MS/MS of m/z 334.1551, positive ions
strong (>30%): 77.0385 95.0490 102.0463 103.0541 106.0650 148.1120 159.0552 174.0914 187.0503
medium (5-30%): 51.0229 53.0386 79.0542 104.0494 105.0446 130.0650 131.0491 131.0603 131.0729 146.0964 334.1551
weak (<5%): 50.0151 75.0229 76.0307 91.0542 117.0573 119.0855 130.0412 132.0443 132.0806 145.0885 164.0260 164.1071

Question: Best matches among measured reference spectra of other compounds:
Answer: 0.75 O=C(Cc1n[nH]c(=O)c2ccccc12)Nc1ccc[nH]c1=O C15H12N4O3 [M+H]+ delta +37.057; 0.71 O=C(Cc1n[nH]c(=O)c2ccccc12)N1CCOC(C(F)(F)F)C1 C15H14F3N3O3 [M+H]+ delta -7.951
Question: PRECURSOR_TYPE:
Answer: [M+H]+
Question: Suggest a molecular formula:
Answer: C20H19N3O2
Question: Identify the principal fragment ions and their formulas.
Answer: 159.0552 C9H7N2O+, 148.1120 C10H14N+, 106.0650 C7H8N+, 103.0541 C8H7+, 95.0490 C6H7O+
Question: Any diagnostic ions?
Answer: 77.0385 = phenyl
Question: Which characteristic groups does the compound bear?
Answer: amide; benzene ring
Question: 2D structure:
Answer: CC1Cc2ccccc2N(C(=O)Cc2n[nH]c(=O)c3ccccc23)C1
Question: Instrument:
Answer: Orbitrap ID-X, MSn scans merged into one pseudo-MS2
Question: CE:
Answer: merged NCE 20/30/40/60
